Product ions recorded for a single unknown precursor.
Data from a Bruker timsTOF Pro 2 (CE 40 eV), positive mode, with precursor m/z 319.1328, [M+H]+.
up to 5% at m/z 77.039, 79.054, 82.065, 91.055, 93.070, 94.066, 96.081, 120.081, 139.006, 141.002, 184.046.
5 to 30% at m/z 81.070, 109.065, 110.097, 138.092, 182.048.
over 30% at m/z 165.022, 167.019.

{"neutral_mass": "318.1247", "precursor_ion": "C16H20ClN4O+", "fragments": "182.048 C8H9ClN3+; 165.022 C8H6ClN2+; 138.092 C8H12NO+; 109.065 C7H9O+; 81.070 C6H9+", "formula": "C16H19ClN4O", "rdbe": "9", "groups": "amide, secondary amine, pyridine, piperidine, imidazole, aryl chloride", "smiles": "O=C(NCc1cn2cc(Cl)ccc2n1)C1CC12CCNCC2"}
